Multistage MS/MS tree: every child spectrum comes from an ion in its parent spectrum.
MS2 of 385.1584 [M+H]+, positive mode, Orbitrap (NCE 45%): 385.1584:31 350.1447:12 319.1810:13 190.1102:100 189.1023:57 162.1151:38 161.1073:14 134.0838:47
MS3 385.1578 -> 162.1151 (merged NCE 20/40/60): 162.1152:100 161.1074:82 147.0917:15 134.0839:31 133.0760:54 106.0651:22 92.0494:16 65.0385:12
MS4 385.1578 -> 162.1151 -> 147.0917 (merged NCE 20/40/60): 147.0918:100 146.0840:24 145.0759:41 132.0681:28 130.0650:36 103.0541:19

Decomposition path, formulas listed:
C21H25N2O3S+ -(C11H11O3S)-> C10H14N2+ -(CH3)-> C9H11N2+
1. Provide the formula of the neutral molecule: C21H24N2O3S
2. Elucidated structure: O=C1CCCCN1c1cccc(NS(=O)(=O)c2ccc3c(c2)CCCC3)c1
